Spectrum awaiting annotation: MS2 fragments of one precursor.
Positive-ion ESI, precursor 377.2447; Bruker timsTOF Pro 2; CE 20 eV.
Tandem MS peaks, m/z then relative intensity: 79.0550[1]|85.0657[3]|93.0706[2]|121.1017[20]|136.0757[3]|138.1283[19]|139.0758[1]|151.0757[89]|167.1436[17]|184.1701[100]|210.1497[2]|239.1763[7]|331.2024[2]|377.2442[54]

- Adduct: [M+H]+
- Give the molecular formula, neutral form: C21H32N2O4
- Tentative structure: CCOC1CC(NC(=O)NCc2ccc(OC)c(OC)c2)C12CCCCC2
- Proper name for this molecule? 1-[(3,4-dimethoxyphenyl)methyl]-3-{3-ethoxyspiro[3.5]nonan-1-yl}urea
